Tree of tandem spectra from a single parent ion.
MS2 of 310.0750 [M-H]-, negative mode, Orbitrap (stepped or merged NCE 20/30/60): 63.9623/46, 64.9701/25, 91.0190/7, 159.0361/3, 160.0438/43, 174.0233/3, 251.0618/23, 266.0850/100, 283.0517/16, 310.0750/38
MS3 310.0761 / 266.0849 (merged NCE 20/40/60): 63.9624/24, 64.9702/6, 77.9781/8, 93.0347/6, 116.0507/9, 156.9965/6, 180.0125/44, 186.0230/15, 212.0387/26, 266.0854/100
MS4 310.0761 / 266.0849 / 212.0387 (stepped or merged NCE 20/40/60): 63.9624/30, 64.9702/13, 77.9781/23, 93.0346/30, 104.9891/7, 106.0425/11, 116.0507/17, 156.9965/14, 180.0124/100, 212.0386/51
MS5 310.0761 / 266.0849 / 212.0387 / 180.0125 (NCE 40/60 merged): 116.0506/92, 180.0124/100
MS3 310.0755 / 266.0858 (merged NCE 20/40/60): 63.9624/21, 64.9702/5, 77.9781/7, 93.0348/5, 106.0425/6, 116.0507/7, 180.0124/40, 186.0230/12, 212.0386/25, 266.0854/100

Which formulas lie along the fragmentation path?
C14H16NO5S-, minus CO2 gives C13H16NO3S-, minus C4H6 gives C9H10NO3S-, minus CH4O gives C8H6NO2S-
1. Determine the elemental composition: C14H17NO5S
2. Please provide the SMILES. COc1cc(C(=O)O)ccc1S(=O)(=O)NC1CC=CCC1
